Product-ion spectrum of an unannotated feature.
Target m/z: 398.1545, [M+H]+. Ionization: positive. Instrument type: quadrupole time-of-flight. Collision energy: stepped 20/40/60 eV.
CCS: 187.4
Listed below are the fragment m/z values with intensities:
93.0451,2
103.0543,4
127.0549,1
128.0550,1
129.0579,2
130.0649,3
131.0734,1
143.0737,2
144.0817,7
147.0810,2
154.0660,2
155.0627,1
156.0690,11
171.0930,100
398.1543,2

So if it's [M+H]+, the molecule itself is 398.1545 - 1.0073 = 397.1472 Da.
Accurate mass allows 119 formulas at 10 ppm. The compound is C21H23N3O3S (+3.0 ppm, 12 rings plus double bonds).
Taking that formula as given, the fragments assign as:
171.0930 C11H11N2+, loss of C10H13NO3S
103.0543 C8H7+, loss of C13H17N3O3S
Fragment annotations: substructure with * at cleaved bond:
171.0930 *C(C)c1ccccc1-n1cccn1
103.0543 *c1ccccc1C(*)C
Annotation: CC(NS(=O)(=O)CCc1ccc2c(c1)CCO2)c1ccccc1-n1cccn1, C21H23N3O3S
